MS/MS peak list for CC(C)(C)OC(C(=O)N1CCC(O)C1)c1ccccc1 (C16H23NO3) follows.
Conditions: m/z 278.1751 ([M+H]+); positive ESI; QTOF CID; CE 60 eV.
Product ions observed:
86.062:2 90.046:3 91.055:100 103.055:3 105.069:2 106.067:2 117.059:3 118.066:21 132.043:2 148.074:2 158.097:19 176.107:43
CCS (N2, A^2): 269.1
